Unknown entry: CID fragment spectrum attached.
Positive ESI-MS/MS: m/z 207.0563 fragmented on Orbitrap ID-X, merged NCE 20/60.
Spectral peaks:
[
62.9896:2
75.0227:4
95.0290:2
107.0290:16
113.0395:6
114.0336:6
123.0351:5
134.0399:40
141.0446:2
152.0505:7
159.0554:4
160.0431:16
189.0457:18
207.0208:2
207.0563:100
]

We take [M+H]+, so the intact neutral weighs 207.0563 - 1.0073 = 206.0490 Da.
Within 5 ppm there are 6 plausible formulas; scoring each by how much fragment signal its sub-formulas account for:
C10H7FN2O2 -0.6 ppm, 98%
C11H11O2P -3.1 ppm, 15%
C5H8ClFN6 +3.5 ppm, 12%
C12H11ClO -4.0 ppm, 3%
C13H6N2O +4.9 ppm, 12%
Under C10H7FN2O2, m/z 159.0554 reads as C9H7N2O+; under C11H11O2P it has no valid formula.
The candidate C10H7FN2O2 wins on explained fragment intensity; error -0.6 ppm, RDBE 8.
Main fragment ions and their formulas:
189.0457 C10H6FN2O+, loss of water (H2O)
160.0431 C9H5FN2+, loss of CH3O2
159.0554 C9H7N2O+, loss of CHFO
75.0227 C6H3+, loss of C4H5FN2O2
Bond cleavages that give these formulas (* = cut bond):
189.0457 *C(=O)c1ccn(-c2ccc(F)cc2)n1
160.0431 *c1ccn(-c2ccc(F)cc2)n1
75.0227 *c1ccc(*)cc1
The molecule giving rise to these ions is O=C(O)c1ccn(-c2ccc(F)cc2)n1 (C10H7FN2O2).
